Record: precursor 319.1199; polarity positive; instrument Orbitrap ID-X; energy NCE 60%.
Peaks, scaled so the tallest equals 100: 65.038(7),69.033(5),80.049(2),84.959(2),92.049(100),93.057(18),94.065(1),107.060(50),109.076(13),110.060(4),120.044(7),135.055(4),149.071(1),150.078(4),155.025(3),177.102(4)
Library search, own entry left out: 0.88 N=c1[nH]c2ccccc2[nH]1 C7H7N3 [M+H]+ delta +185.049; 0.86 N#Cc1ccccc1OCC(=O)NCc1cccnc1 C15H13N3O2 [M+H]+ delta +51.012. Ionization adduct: [M+H]+. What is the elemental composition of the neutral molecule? C17H19ClN2O2. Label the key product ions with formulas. 120.044 C7H6NO+; 109.076 C6H9N2+; 107.060 C6H7N2+; 93.057 C6H7N+; 92.049 C6H6N+. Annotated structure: Cc1cc(Cl)ccc1OCCCC(=O)NCc1cccnc1. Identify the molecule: 4-(4-chloro-2-methylphenoxy)-N-(pyridin-3-ylmethyl)butanamide.
